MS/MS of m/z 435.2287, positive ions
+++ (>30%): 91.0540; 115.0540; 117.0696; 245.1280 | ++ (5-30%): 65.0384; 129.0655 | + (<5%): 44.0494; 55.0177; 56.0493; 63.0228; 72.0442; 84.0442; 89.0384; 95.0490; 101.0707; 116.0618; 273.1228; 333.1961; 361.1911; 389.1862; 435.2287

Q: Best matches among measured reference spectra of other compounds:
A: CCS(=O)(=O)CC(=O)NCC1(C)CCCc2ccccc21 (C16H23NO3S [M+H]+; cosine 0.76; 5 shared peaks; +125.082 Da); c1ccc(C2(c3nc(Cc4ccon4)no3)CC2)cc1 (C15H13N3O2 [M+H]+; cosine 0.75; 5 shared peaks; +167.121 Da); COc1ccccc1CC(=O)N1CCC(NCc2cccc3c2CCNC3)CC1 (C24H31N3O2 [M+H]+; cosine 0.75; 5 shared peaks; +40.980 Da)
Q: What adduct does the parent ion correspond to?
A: [M+H-H2O]+
Q: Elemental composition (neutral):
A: C26H32N2O5
Q: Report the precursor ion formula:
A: C26H31N2O4+
Q: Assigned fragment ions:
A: 245.1280 C14H17N2O2+, 129.0655 C5H9N2O2+, 117.0696 C9H9+, 115.0540 C9H7+, 91.0540 C7H7+
Q: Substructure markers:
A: 91.0540 = benzyl/tropylium
Q: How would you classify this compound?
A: Organic acids and derivatives > Peptidomimetics > Peptoid-peptide hybrids
Q: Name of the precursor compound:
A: Delapril
Q: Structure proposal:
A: CC(NC(CCc1ccccc1)C(=O)OCC)C(=O)N(CC(=O)O)C1Cc2ccccc2C1
Q: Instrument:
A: Orbitrap ID-X, MSn scans merged into one pseudo-MS2
Q: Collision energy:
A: merged NCE 20/30/40/60
